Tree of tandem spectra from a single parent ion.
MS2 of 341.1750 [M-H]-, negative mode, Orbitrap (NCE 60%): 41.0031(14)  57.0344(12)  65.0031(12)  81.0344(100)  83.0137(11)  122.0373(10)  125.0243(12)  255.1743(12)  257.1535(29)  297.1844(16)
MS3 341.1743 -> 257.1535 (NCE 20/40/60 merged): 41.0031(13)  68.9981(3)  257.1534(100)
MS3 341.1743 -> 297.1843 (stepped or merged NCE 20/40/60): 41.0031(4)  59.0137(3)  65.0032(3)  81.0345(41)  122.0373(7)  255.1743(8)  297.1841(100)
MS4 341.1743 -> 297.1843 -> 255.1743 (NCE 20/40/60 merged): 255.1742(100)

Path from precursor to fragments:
C21H25O4- -(CO2)-> C20H25O2- -(C2H2O)-> C18H23O-
FORMULA: C21H26O4
NP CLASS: Polyketides > Phloroglucinols
SMILES: O=C(CCCCCCCCc1ccccc1)c1c(O)cc(O)cc1O
NAME: 9-phenyl-1-(2,4,6-trihydroxyphenyl)nonan-1-one
